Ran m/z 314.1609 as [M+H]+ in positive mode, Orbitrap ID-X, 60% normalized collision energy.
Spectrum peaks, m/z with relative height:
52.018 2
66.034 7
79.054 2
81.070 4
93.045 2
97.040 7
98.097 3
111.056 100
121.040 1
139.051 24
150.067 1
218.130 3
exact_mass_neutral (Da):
313.1539
Which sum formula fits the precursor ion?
C16H20N5O2+
Note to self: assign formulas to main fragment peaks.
111.056 C5H7N2O+; 97.040 C4H5N2O+; 81.070 C6H9+; 66.034 C4H4N+
The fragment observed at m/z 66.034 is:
C4H4N+
Neutral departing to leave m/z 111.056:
C11H13N3O
What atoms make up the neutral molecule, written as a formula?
C16H19N5O2
From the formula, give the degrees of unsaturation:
10
Substructures:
amide; piperidine; pyrimidine
Any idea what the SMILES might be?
Cc1cnc(C(=O)N2CCC(COc3ncccn3)CC2)cn1
